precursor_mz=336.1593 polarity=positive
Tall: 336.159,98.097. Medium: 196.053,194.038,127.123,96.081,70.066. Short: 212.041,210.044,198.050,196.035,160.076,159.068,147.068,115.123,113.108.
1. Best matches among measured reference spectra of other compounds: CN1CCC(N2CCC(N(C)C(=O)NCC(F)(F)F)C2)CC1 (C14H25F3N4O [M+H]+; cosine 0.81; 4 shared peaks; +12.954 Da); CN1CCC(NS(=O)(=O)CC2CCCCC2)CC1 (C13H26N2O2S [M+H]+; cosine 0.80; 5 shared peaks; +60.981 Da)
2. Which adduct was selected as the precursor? [M+H]+
3. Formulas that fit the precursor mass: C9H21F4N7S (+1.5 ppm), C16H22ClN5O (+2.2 ppm), C11H22ClF4N5 (+6.1 ppm), C17H25N3S2 (+9.1 ppm); 43 CHNOPSFCl formulas within 10 ppm
4. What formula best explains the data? C16H22ClN5O
5. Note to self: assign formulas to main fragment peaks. 210.044 C9H9ClN3O+, 127.123 C7H15N2+, 98.097 C6H12N+, 96.081 C6H10N+, 70.066 C4H8N+
6. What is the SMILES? COc1ccc(Cl)c(-n2cc(CNC3CCN(C)CC3)nn2)c1
7. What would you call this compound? N-{[1-(2-chloro-5-methoxyphenyl)-1H-1,2,3-triazol-4-yl]methyl}-1-methylpiperidin-4-amine
8. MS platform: Bruker timsTOF Pro 2
9. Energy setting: 20 eV
10. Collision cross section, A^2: 179.2
